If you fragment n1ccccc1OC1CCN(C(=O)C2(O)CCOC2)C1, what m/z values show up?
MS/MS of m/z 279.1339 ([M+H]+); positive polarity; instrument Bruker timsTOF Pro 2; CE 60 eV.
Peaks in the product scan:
MAJOR (>30%): 70.066 [C4H8N+],78.035 [C5H4N+],96.045 [C5H6NO+]
MODERATE (5-30%): 68.051 [C4H6N+]
MINOR (<5%): 77.039,103.054
Ion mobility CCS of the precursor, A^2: 159.1
